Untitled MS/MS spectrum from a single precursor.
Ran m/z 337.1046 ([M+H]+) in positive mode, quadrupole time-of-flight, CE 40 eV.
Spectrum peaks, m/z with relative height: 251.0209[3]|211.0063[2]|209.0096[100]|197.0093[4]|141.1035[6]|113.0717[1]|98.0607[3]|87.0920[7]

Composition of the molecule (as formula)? C13H16ClF3N4O. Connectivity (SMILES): O=C(CCNc1ncc(C(F)(F)F)cc1Cl)N1CCNCC1. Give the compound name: 3-{[3-chloro-5-(trifluoromethyl)pyridin-2-yl]amino}-1-(piperazin-1-yl)propan-1-one.
